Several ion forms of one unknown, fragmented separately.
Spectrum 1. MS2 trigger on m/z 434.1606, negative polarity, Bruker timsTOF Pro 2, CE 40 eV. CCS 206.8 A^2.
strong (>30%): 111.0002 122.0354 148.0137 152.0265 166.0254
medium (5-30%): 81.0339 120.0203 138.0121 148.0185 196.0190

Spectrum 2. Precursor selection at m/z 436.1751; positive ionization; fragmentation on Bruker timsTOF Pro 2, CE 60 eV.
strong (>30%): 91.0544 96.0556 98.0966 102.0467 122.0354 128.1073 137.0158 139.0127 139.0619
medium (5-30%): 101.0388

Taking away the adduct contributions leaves 435.1679 from 434.1606 as [M-H]-; 435.1678 from 436.1751 as [M+H]+.
Q: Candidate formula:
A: C20H26ClN5O4
Q: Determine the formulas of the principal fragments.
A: from the [M+H]+ precursor, 137.0158 C8H6Cl+; 122.0354 C5H4N3O+; 98.0966 C6H12N+; 96.0556 C4H6N3+; 91.0544 C7H7+
Q: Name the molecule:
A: 1-[1-(4-chlorophenyl)-2-hydroxyethyl]-3-{1-[2-(2,6-dimethylmorpholin-4-yl)-2-oxoethyl]-1H-pyrazol-4-yl}urea
Q: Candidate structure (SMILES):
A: CC1CN(C(=O)Cn2cc(NC(=O)NC(CO)c3ccc(Cl)cc3)cn2)CC(C)O1
